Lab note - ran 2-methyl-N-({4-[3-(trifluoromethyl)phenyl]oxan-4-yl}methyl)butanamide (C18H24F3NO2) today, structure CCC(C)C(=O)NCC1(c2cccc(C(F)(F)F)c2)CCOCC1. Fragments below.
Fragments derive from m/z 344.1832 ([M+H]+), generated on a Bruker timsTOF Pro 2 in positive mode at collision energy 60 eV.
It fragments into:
* 159.043; 100
* 177.052; 15
* 109.045; 10
* 165.052; 9
* 179.068; 6
* 164.043; 6
* 199.074; 5
* 133.046; 5
* 153.051; 5
* 185.058; 4
* 129.070; 4
* 115.055; 4
* 197.058; 2
* 141.070; 2
* 145.046; 2
* 139.036; 2
* 128.063; 2
* 183.042; 2
Collision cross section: 178.5
